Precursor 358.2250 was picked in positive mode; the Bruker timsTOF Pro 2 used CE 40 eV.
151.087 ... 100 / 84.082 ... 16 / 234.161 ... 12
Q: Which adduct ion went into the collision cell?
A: [M+H]+
Q: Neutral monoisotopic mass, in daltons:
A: 357.2165
Q: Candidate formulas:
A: C19H27N5O2 (+3.5 ppm), C11H32ClN9S (-3.5 ppm), C11H31N7O4S (+5.3 ppm); 28 CHNOPSFCl formulas within 10 ppm
Q: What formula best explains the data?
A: C19H27N5O2
Q: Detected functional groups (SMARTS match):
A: amide, piperidine, pyrazole
Q: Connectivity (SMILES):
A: CC(C)(C)c1cc(C(=O)N2CCCCC2c2nnc(C3CCC3)o2)[nH]n1
